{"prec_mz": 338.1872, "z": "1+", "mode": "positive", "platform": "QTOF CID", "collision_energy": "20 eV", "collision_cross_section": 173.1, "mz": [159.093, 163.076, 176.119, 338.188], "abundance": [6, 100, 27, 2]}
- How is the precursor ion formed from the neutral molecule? [M+H]+
- Formula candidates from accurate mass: C15H26F3N3S (-0.1 ppm), C20H23N3O2 (+2.7 ppm), C10H24FN9OS (-2.8 ppm), C10H21F2N9O2 (+3.8 ppm), C13H20FN9O (+7.2 ppm); 30 CHNOPSFCl formulas within 10 ppm
- Molecular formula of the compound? C20H23N3O2
- Which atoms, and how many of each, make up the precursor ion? C20H24N3O2+
- Annotate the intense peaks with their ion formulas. 176.119 C10H14N3+, 163.076 C10H11O2+, 159.093 C10H11N2+
- Structure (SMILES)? c1c(C(C)NCc2nc3ccccc3n2CC)ccc2c1OCCO2
